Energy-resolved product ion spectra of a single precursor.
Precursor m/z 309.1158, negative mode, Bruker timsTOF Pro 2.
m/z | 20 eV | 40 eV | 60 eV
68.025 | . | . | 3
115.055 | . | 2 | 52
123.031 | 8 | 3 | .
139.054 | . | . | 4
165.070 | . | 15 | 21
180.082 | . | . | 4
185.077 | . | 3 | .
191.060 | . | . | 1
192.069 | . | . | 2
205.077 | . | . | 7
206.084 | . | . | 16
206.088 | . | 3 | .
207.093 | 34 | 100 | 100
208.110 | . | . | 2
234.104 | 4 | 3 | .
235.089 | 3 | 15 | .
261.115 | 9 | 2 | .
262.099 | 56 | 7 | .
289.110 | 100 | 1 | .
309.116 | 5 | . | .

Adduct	[M-H]-
Fragments	289.110 C17H13N4O-, 262.099 C16H12N3O-, 165.070 C13H9-
Formula	C17H15FN4O
Smiles	Cc1ccc(-c2ccc(C(=O)NCc3nnc[nH]3)c(F)c2)cc1
